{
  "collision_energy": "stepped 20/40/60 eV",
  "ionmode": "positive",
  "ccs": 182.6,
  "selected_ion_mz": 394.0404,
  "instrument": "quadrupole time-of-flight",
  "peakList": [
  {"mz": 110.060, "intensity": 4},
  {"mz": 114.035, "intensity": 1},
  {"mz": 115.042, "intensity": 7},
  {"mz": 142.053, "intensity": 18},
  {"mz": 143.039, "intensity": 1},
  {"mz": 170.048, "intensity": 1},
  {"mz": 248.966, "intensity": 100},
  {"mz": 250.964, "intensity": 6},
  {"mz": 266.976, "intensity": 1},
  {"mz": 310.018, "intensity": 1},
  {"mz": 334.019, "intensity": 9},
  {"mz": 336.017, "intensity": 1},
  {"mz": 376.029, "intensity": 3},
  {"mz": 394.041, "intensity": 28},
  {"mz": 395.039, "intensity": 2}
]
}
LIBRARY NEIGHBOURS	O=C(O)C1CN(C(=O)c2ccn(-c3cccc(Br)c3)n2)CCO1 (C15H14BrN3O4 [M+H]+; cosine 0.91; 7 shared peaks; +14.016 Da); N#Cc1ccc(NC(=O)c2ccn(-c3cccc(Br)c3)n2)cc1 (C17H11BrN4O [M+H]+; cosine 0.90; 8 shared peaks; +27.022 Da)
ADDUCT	[M+H]+
FORMULA	C16H16BrN3O4
PRECURSOR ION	C16H17BrN3O4+
NEUTRAL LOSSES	H2O (water) to 376.029, C2H4O2 (acetic acid) to 334.019
SMILES	O=C(O)CC1CN(C(=O)c2ccn(-c3cccc(Br)c3)n2)CCO1
